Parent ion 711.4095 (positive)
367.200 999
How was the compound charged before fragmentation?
[2M+Na]+
Formula:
C20H28N2O3
Fragment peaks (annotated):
367.200 C20H28N2NaO3+
Which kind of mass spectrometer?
Bruker timsTOF Pro 2
Energy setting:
20 eV
CCS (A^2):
263.4
